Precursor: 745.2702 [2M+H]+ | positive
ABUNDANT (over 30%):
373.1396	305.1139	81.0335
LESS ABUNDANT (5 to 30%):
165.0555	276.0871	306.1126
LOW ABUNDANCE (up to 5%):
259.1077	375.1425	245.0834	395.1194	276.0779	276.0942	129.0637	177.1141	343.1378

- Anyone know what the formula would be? C19H20N2O6
- Precursor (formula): C38H41N4O12+
- Major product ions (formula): 373.1396 C19H21N2O6+; 305.1139 C15H17N2O5+; 81.0335 C5H5O+
- Top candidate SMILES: OC(=O)COc1cccc(CNC(=O)C2CC(=O)N(Cc3ccco3)C2)c1
- Instrument: Bruker timsTOF Pro 2
- Energy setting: stepped 20/40/60 eV
- CCS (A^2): 257.1
